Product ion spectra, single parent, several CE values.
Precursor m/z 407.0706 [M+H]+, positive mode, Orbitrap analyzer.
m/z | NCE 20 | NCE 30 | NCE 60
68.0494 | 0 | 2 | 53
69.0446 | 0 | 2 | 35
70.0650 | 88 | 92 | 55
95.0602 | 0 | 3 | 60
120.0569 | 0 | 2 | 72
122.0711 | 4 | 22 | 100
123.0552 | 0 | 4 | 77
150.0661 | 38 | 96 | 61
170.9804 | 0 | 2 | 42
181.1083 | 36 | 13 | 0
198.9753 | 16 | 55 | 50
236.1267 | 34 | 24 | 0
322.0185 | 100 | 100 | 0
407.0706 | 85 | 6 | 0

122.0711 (C6H8N3+) becomes the base peak at high energy, while 322.0185 (C13H13BrN3O2+) holds that role at low energy.
Fragments	322.0185 C13H13BrN3O2+; 198.9753 C8H8BrO+; 181.1083 C8H13N4O+; 170.9804 C7H8Br+; 150.0661 C7H8N3O+; 123.0552 C6H7N2O+; 122.0711 C6H8N3+; 120.0569 C8H8O+
Formula	C17H19BrN4O3
Smiles	CC(Oc1ccc(Br)cc1)C(=O)Nc1cnn(CC(=O)NC2CC2)c1
